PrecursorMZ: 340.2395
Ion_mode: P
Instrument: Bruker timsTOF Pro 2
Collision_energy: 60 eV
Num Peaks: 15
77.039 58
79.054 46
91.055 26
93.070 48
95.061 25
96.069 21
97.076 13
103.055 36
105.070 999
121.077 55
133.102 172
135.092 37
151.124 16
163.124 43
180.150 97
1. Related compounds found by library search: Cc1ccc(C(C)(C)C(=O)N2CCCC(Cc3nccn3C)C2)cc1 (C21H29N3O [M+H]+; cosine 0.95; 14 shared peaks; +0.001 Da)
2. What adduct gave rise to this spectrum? [M+H]+
3. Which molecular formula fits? C21H29N3O
4. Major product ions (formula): 180.150 C10H18N3+; 133.102 C10H13+; 77.039 C6H5+
5. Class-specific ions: 77.039 = phenyl
6. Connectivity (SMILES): c1ccc(C)c(C(C)(C)C(=O)N2CCCC(Cc3nccn3C)C2)c1
7. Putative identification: 2-methyl-1-{3-[(1-methyl-1H-imidazol-2-yl)methyl]piperidin-1-yl}-2-(2-methylphenyl)propan-1-one
